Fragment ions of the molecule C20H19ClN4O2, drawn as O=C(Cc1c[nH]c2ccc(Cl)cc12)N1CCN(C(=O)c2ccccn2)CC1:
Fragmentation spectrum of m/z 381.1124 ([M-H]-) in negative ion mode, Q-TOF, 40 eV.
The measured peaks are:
m/z	intensidade [%]	atribuição
381.1137	100.0	C20H18ClN4O2-
162.0117	45.4	C9H5ClN-
190.0066	20.4	C10H5ClNO-
164.0276	20.3	C9H7ClN-
191.0142	18.7
190.0982	13.4	C10H12N3O-
353.1181	4.8	C19H18ClN4O-
135.0553	3.6	C7H7N2O-
119.0617	3.1	C7H7N2-
274.0746	3.0	C14H13ClN3O-
162.1043	2.6	C9H12N3-
107.0619	2.6	C6H7N2-
147.0554	2.3	C8H7N2O-
